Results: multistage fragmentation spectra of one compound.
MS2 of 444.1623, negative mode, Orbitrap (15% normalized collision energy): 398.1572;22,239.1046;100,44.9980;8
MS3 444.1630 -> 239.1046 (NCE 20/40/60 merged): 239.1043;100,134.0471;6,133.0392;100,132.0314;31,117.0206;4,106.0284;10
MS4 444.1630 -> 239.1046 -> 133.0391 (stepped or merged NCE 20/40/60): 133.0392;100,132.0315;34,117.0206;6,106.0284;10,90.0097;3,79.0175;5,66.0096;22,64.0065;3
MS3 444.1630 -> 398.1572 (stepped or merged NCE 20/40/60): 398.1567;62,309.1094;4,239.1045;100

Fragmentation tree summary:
C19H22N7O6- -(C7H11NO6)-> C12H11N6- -(C7H8N)-> C5H3N5-
C19H22N7O6- -(CH2O2)-> C18H20N7O4-
1. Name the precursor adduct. [M+HCOO]-
2. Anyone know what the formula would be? C18H21N7O4
3. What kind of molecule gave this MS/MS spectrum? Nucleosides, nucleotides, and analogues / Purine nucleosides
4. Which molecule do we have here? Ab-meca
5. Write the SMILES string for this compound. CNC(=O)C1OC(n2cnc3c(NCc4ccc(N)cc4)ncnc32)C(O)C1O
